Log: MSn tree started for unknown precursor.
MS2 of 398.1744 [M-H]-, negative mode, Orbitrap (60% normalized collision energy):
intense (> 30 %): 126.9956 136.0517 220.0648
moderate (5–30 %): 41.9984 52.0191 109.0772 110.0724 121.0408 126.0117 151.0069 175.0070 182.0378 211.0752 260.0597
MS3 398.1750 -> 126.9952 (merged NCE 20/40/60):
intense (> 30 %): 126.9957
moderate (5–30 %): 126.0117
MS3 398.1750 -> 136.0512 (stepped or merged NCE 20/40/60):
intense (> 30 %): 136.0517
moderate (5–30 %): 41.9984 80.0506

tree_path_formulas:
C21H25ClN5O- -(C15H19ClN2)-> C6H6N3O-
Formula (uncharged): C21H26ClN5O. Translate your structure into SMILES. C(=O)(Nc1c(C)c(C)nn1-c1ccc(Cl)cc1)C(C)Cc1c(C)nn(C)c1C.
